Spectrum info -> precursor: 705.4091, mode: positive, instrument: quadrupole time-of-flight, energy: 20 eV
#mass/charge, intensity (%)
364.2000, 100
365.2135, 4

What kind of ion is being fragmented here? [2M+Na]+
Assigned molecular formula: C20H27N3O2
